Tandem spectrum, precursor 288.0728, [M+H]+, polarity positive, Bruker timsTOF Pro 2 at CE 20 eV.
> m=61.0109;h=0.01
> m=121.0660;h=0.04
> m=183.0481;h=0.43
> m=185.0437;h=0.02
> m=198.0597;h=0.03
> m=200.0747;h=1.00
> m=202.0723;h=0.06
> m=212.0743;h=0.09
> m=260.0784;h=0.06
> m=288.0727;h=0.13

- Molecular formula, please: C12H17NO3S2
- Major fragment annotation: 212.0743 C10H14NO2S+; 200.0747 C9H14NO2S+; 183.0481 C9H11O2S+
- Name: N-[2-(4-methanesulfonylphenyl)ethyl]-2-(methylsulfanyl)acetamide
- SMILES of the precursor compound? c1cc(CCNC(=O)CSC)ccc1S(C)(=O)=O
